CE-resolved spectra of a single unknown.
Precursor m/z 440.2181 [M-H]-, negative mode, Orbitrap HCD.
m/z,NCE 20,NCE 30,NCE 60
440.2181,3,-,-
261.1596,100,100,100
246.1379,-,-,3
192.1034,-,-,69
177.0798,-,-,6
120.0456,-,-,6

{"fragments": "261.1596 C15H21N2O2-; 192.1034 C11H14NO2-", "formula": "C24H31N3O5", "smiles": "COc1cccc(CNC(=O)C2(C)CCCN(C(=O)Nc3cc(OC)cc(OC)c3)C2)c1", "name": "N1-(3,5-DIMETHOXYPHENYL)-N3-[(3-METHOXYPHENYL)METHYL]-3-METHYLPIPERIDINE-1,3-DICARBOXAMIDE"}
